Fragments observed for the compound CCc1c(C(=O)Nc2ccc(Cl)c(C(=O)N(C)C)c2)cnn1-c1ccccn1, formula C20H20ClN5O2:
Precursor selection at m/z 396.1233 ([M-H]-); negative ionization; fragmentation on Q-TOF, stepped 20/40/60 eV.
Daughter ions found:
{m/z:78.034, I:5 | m/z:93.045, I:25 | m/z:104.050, I:3 | m/z:161.071, I:2 | m/z:172.088, I:13 | m/z:197.049, I:100 | m/z:198.057, I:13 | m/z:274.074, I:2 | m/z:396.123, I:85}
